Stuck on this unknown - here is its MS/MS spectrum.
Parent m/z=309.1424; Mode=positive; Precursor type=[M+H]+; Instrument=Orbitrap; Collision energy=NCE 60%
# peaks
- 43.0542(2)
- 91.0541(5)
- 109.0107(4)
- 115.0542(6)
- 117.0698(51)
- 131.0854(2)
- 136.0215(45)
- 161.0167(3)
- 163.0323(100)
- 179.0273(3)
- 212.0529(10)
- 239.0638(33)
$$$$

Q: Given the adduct [M+H]+, what is the neutral mass? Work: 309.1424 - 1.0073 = 308.1351 Da.
Within 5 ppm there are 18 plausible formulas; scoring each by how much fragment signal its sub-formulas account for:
C13H19F3N2O3 +1.1 ppm, 58%
C19H20N2S +1.3 ppm, 99%
C11H16N8O3 +1.9 ppm, 81%
C16H21FN2OS -2.4 ppm, 84%
C18H22ClFO +2.6 ppm, 77%
Preferred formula C19H20N2S -- +1.3 ppm, RDBE 11, strongest fragment support.
Fragment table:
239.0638 C14H11N2S+, loss of C5H10
212.0529 C13H10NS+, loss of C6H11N
163.0323 C8H7N2S+, loss of C11H14
161.0167 C8H5N2S+, loss of C11H16
136.0215 C7H6NS+, loss of C12H15N
117.0698 C9H9+, loss of C10H12N2S
115.0542 C9H7+, loss of C10H14N2S
109.0107 C6H5S+, loss of C13H16N2
91.0541 C7H7+, loss of C12H14N2S; benzyl/tropylium
Possible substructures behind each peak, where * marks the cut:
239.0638 *C(N=C1Sc2ccccc2N1*)c1ccccc1
163.0323 *CN1C(=N*)Sc2ccccc21
161.0167 *CN1C(=N*)Sc2ccccc21
109.0107 *Sc1ccccc1*
Answer: C19H20N2S, CC(C)C1CN2C(=NC1c1ccccc1)Sc1ccccc12
